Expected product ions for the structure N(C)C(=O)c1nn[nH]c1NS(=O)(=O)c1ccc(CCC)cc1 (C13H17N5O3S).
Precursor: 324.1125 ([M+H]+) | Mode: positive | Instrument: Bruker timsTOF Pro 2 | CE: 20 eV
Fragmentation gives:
91.055/8 C7H7+; 111.030/5 C3H3N4O+; 119.086/46 C9H11+; 124.062/19 C4H6N5+; 137.096/3; 147.092/29; 167.053/13 C9H11OS+; 183.048/100 C9H11O2S+; 267.091/3 C11H15N4O2S+; 293.071/3 C12H13N4O3S+; 306.102/5 C13H16N5O2S+; 324.113/18 C13H18N5O3S+
